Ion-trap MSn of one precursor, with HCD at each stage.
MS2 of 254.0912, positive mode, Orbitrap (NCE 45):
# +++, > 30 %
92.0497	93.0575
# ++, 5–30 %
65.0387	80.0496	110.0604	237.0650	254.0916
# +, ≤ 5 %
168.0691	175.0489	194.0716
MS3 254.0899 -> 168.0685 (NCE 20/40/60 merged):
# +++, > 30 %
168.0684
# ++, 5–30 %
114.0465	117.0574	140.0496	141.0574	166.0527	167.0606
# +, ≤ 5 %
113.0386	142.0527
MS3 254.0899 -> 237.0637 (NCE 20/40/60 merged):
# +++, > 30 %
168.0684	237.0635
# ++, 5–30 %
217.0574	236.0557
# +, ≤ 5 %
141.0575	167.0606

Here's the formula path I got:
C12H11F3N3+ -(CH3F3N)-> C11H8N2+
C12H11F3N3+ -(H3N)-> C12H8F3N2+
1. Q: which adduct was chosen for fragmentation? [M+H]+
2. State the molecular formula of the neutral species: C12H10F3N3
3. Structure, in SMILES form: FC(F)(F)c1ccnc(NCc2cccnc2)c1
